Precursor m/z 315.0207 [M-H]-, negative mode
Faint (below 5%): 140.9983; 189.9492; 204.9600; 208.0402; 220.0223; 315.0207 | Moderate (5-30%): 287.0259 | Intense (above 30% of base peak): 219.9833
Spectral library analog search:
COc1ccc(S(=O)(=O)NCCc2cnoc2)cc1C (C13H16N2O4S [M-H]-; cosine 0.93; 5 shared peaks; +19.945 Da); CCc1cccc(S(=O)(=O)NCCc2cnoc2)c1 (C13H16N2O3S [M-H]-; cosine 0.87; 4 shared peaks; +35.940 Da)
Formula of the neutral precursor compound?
C12H13ClN2O4S
What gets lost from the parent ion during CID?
CO (carbon monoxide) to 287.0259
Functional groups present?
methoxy; sulfonamide; benzene ring; aryl chloride
Translate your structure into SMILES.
COc1ccc(S(=O)(=O)NCCc2cnoc2)cc1Cl
Assigned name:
3-chloro-4-methoxy-N-[2-(1,2-oxazol-4-yl)ethyl]benzene-1-sulfonamide
MS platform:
Orbitrap ID-X
Collision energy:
NCE 20
